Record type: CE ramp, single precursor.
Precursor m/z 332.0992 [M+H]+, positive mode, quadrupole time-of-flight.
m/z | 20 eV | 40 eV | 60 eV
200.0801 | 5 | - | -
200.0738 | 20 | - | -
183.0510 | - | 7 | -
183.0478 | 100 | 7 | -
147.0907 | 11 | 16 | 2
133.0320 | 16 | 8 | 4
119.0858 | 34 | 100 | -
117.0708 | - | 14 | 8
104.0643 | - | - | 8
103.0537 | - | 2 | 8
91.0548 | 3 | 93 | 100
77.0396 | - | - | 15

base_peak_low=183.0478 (C9H11O2S+); base_peak_high=91.0548 (C7H7+)
- What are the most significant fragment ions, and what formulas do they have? 200.0738 C9H14NO2S+, 183.0478 C9H11O2S+, 133.0320 C5H9O2S+, 119.0858 C9H11+, 117.0708 C9H9+, 91.0548 C7H7+, 77.0396 C6H5+
- Formula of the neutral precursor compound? C14H21NO4S2
- Compound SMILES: CCCc1ccc(S(=O)(=O)NC2(C)CCS(=O)(=O)C2)cc1
